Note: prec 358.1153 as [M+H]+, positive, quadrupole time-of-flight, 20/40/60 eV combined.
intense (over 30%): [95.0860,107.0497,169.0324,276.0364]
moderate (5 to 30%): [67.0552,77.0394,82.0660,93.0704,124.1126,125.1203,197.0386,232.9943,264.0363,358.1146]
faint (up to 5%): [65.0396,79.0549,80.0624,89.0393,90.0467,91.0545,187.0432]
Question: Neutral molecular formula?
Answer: C16H23NO4S2
Question: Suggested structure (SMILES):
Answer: Cc1ccc(S(C)(=O)=O)cc1S(=O)(=O)N(C)CC1CC=CCC1
Question: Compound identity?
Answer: N-[(cyclohex-3-en-1-yl)methyl]-5-methanesulfonyl-N,2-dimethylbenzene-1-sulfonamide
